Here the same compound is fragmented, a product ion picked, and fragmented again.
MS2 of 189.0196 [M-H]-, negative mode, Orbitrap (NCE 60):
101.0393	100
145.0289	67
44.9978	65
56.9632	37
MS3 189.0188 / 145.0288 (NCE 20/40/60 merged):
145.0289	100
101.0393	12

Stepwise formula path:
C10H5O4-, minus CO2 gives C9H5O2-
1. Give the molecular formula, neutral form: C10H6O4
2. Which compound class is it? Benzopyrans / 1-benzopyrans
3. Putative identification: chromocarb
4. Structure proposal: c1(C(=O)O)cc(=O)c2ccccc2o1
